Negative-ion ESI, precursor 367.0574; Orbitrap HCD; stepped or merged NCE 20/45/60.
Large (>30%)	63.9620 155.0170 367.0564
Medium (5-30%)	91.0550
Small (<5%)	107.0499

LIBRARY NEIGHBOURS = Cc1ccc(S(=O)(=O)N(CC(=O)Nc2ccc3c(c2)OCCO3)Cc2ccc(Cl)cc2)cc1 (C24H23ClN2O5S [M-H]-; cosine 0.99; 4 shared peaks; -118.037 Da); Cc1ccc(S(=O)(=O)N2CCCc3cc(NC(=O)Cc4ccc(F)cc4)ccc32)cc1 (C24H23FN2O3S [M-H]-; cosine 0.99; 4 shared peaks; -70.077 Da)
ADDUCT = [M-H]-
NEUTRAL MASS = 368.0653
FORMULA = C19H16N2O2S2
PRECURSOR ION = C19H15N2O2S2-
SMILES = Cc1ccc(S(=O)(=O)Nc2cc(-c3ccc(C#N)s3)ccc2C)cc1
